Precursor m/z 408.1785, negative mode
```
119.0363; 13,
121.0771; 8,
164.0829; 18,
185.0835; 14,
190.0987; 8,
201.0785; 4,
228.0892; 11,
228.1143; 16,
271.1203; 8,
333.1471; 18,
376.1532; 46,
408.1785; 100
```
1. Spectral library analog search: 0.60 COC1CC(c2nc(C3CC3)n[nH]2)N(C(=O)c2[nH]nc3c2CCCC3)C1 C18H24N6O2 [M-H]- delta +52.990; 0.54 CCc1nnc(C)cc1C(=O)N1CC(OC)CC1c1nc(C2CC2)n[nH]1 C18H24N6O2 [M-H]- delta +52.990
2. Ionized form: [M-H]-
3. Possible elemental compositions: C12H24F5N7O3 (-0.7 ppm), C20H23N7O3 (-1.1 ppm), C17H30ClF2N5S (-5.1 ppm), C19H30F3NO3S (-10.0 ppm); 104 CHNOPSFCl formulas within 10 ppm
4. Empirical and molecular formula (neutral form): C20H23N7O3
5. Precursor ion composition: C20H22N7O3-
6. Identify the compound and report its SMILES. COC1(c2nc(-c3cnccn3)no2)CCN(C(=O)c2[nH]nc3c2CCCC3)CC1
7. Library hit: 3-{4-methoxy-4-[3-(pyrazin-2-yl)-1,2,4-oxadiazol-5-yl]piperidine-1-carbonyl}-4,5,6,7-tetrahydro-2H-indazole
8. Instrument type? Bruker timsTOF Pro 2
9. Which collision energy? stepped 20/40/60 eV
10. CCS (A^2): 210.6
